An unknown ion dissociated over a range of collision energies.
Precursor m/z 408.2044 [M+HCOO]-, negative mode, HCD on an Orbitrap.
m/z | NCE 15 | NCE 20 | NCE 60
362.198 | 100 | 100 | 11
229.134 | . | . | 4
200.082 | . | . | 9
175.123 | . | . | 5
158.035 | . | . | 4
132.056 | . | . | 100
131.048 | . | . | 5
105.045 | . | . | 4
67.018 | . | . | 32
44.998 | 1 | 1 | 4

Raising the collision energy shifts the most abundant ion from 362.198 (C21H24N5O-) to 132.056 (C7H6N3-).
Q: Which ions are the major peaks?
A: 362.198 C21H24N5O-; 132.056 C7H6N3-; 67.018 C4H3O-
Q: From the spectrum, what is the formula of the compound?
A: C21H25N5O
Q: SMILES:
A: O=C(Nc1ccc2[nH]ncc2c1)C1CCn2c(cnc2C2CCCCC2)C1
